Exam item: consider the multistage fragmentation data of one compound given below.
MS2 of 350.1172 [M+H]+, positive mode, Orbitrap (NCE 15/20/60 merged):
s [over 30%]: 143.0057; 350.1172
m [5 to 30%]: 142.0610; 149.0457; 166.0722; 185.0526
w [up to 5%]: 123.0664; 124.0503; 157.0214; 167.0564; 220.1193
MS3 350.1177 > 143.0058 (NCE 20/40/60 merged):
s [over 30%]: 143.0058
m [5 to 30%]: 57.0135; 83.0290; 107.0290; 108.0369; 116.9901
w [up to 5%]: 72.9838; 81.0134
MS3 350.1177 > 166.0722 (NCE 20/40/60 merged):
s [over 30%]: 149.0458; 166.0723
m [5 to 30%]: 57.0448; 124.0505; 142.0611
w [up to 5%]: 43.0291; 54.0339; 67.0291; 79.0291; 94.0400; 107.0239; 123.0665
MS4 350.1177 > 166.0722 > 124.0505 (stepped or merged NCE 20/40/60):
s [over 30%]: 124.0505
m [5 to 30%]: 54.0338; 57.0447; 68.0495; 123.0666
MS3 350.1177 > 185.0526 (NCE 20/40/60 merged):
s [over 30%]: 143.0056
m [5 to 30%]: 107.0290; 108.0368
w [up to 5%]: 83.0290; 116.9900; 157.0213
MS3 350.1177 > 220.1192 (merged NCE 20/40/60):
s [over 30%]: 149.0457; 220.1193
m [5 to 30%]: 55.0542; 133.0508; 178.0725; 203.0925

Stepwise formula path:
C16H18ClFN5O+ -(C9H13N5O)-> C7H5ClF+
C16H18ClFN5O+ -(C10H10ClF)-> C6H8N5O+ -(CH2N2)-> C5H6N3O+
C16H18ClFN5O+ -(C6H7N5O)-> C10H11ClF+
C16H18ClFN5O+ -(C6H4ClF)-> C10H14N5O+
1. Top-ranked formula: C16H17ClFN5O
2. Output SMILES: CC(C)C(Nc1nc2c(cnn2C)c(=O)[nH]1)c1ccc(Cl)cc1F
